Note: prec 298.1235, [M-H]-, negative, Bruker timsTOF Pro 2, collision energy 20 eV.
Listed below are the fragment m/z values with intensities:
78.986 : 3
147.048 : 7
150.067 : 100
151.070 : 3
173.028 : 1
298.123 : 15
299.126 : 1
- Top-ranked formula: C13H21N3O3S
- how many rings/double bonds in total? 5
- Tentative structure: CCCc1cc(NC(=O)CS(=O)(=O)C2CCCC2)n[nH]1
